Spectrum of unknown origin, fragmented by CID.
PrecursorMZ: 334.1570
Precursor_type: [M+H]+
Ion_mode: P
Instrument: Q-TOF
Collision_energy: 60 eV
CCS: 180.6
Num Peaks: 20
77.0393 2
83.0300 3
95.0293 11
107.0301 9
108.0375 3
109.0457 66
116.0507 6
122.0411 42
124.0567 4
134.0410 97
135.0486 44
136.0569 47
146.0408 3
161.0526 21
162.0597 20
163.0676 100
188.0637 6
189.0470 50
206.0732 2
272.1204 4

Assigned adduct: [M+H]+. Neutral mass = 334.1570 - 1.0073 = 333.1497 Da.
Candidates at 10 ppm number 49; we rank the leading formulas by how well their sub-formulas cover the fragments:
C17H20FN3O3 +2.6 ppm, 100%
C15H17F2N7 -4.9 ppm, 90%
C11H21FN7O2P +5.7 ppm, 89%
m/z 189.0470 cannot arise from C15H17F2N7, but from C17H20FN3O3 it is readily C10H6FN2O+.
Note: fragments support C17H20FN3O3 best. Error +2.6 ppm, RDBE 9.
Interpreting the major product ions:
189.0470 C10H6FN2O+, loss of C7H15NO2
188.0637 C10H7FN3+, loss of C7H14O3
163.0676 C9H8FN2+, loss of C8H13NO3
162.0597 C9H7FN2+, loss of C8H14NO3
161.0526 C9H6FN2+, loss of C8H15NO3
109.0457 C7H6F+, loss of C10H15N3O3; fluorobenzyl
95.0293 C6H4F+, loss of C11H17N3O3
These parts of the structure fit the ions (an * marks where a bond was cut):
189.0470 *C(=O)c1cncn1-c1ccc(F)cc1
163.0676 *c1cncn1-c1ccc(F)cc1
162.0597 *c1cncn1-c1ccc(F)cc1
161.0526 *c1cncn1-c1ccc(F)cc1
The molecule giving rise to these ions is COC1(CNC(=O)c2cncn2-c2ccc(F)cc2)CCOCC1 (C17H20FN3O3).
